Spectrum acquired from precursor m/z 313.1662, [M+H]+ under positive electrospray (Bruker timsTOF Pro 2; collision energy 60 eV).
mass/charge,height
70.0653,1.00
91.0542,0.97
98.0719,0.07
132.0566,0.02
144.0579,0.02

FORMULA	C17H20N4O2
GROUPS	amide, benzene ring, pyrrolidine, pyrazole
SMILES	Cc1cc(NC(=O)C2CCCN2C(=O)Cc2ccccc2)[nH]n1
